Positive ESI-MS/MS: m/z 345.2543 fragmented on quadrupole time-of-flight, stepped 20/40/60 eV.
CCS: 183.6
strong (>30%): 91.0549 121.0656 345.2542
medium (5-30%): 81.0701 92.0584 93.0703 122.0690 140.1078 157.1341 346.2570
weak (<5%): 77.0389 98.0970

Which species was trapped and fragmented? [M+H]+
Give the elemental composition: C21H32N2O2
Q: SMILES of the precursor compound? COc1ccccc1C1(CNC2CCC(NC(C)=O)CC2)CCCC1
